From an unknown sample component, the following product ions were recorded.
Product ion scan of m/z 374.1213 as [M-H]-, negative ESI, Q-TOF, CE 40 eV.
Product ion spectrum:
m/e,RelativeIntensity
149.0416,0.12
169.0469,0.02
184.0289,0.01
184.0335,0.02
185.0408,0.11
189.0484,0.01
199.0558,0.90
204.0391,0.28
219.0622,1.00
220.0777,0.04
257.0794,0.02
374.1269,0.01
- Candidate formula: C20H19F2NO4
- SMILES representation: O(C)c1ccc(-c2ccc(C(=O)N3CCC(C(=O)O)CC3)c(F)c2)c(F)c1
